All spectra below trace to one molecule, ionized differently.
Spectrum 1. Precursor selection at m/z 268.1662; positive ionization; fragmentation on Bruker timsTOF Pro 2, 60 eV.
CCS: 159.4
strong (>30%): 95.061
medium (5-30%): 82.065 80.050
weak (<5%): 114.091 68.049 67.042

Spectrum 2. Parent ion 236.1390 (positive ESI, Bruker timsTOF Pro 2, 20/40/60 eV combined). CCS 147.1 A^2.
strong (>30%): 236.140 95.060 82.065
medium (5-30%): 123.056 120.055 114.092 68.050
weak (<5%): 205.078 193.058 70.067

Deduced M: 267.1589 from 268.1662 as [M+H]+; 267.1579 from 236.1390 as [M+H-CH3OH]+.
What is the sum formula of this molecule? C13H21N3O3
Product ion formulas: from the [M+H]+ precursor, 95.061 C5H7N2+, 82.065 C5H8N+, 80.050 C5H6N+, 67.042 C4H5N+
Give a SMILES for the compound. n1(C)ccc(CC(=O)N2CC(OC)CC2COC)n1
